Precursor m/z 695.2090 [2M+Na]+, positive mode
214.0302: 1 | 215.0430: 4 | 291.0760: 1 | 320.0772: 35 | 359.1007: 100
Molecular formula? C19H16N2O4. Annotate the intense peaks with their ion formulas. 359.1007 C19H16N2NaO4+; 215.0430 C9H8N2NaO3+. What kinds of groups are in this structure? amide, benzene ring, furan, alkyne. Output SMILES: c1(CN(C)C(=O)c2ncoc2-c2ccco2)ccccc1OCC#C. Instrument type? Bruker timsTOF Pro 2. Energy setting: 40 eV. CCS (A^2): 256.9.
